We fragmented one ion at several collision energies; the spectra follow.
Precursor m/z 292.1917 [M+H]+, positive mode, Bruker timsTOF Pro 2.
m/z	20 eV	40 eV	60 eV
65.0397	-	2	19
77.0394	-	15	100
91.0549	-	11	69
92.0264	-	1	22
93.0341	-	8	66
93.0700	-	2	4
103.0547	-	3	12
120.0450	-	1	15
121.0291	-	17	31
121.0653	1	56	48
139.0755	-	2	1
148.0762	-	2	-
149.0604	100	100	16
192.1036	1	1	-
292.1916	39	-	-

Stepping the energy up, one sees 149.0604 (C9H9O2+) lose its lead to 77.0394 (C6H5+).
What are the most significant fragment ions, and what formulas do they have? 149.0604 C9H9O2+; 121.0653 C8H9O+; 121.0291 C7H5O2+; 120.0450 C7H6NO+; 103.0547 C8H7+; 93.0341 C6H5O+; 92.0264 C6H4O+; 91.0549 C7H7+. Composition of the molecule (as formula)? C17H25NO3. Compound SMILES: CCOc1cccc(C(=O)N2CCOCC2CC(C)C)c1.
